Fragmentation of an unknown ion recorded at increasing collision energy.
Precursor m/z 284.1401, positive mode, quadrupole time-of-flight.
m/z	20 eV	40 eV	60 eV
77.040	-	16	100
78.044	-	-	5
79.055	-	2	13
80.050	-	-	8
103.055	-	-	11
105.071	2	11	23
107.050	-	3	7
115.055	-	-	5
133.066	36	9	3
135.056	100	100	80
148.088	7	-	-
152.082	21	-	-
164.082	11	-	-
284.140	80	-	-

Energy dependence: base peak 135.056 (C7H7N2O+) at low CE -> 77.040 (C6H5+) at high CE.
ADDUCT: [M+H]+
FRAGMENTS: 164.082 C8H10N3O+; 152.082 C7H10N3O+; 135.056 C7H7N2O+; 133.066 C9H9O+; 105.071 C8H9+; 103.055 C8H7+; 79.055 C6H7+; 77.040 C6H5+
FORMULA: C16H17N3O2
SMILES: O=C(NCC1Cc2ccccc2O1)c1cc(C2CC2)[nH]n1
